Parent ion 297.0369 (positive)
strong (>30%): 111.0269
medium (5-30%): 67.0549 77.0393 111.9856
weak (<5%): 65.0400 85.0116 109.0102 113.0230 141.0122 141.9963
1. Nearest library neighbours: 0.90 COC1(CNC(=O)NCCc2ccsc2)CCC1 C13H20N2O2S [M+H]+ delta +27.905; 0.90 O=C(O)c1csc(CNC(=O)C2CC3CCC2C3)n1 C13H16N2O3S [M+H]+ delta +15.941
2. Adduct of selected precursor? [M+H]+
3. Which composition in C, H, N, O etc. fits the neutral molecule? C12H12N2O3S2
4. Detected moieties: carboxylic acid; amide; thiophene; thiazole
5. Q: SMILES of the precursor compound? O=C(NCc1nc(C(=O)O)cs1)C(C)c1cccs1
6. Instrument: Bruker timsTOF Pro 2
7. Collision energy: 60 eV
8. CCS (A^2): 165.8
